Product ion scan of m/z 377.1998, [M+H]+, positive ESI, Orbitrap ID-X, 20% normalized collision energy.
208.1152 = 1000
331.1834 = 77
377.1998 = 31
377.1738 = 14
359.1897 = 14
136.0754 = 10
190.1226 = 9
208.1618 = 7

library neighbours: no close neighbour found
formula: C19H28N4O2S
rdbe: 8
smiles: CC1(C)Cc2nc(Cn3cc(C4(O)CCOCC4)nn3)sc2C(C)(C)C1
